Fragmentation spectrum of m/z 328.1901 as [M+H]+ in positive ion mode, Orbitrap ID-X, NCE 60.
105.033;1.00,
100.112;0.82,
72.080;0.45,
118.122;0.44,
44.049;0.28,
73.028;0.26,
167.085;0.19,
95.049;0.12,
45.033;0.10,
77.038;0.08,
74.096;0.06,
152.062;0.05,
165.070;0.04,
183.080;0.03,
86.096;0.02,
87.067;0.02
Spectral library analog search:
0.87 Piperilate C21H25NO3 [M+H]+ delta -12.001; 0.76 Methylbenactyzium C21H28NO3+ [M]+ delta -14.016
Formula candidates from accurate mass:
C15H26ClN5O (+0.7 ppm), C20H25NO3 (-1.9 ppm), C11H27FN5O3P (-2.2 ppm), C13H30FN3OS2 (+4.3 ppm), C14H30ClNO5 (+4.8 ppm); 16 CHNOPSFCl formulas within 5 ppm
Provide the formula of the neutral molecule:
C20H25NO3
Structure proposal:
CCN(CC)CCOC(=O)C(O)(c1ccccc1)c1ccccc1
Compound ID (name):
Benactyzine
